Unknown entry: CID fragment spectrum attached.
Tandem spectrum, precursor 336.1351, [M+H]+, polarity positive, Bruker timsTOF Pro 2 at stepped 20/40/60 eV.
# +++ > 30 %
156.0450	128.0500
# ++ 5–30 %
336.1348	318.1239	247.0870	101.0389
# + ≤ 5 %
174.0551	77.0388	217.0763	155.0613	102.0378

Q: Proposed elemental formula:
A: C19H17N3O3
Q: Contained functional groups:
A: amide; benzene ring; pyridine
Q: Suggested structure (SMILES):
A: c1cc(NC(=O)c2cccc3cccnc23)ccc1OCCC(N)=O
